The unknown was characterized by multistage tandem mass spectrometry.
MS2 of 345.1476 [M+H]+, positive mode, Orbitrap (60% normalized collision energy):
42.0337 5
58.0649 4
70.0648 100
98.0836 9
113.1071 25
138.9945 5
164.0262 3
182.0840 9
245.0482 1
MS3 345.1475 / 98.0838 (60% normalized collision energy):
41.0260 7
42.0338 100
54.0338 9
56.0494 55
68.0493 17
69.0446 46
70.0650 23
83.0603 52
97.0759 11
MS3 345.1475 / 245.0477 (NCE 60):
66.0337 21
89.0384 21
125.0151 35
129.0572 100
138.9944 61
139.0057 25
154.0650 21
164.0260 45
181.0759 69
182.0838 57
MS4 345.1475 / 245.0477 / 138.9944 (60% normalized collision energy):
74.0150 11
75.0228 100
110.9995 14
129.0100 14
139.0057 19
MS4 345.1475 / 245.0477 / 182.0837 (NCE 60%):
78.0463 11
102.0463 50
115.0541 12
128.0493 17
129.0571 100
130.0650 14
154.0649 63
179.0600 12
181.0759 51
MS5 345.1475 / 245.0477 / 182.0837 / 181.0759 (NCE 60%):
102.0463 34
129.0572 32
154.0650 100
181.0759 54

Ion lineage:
C18H22ClN4O+, minus C13H12ClN2O gives C5H10N2+
C18H22ClN4O+, minus C5H12N2 gives C13H10ClN2O+, minus CClO gives C12H10N2+, minus H gives C12H9N2+
1. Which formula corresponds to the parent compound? C18H21ClN4O
2. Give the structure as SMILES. CN1CCN(CC(C#N)Cc2cc(-c3ccccc3Cl)on2)CC1
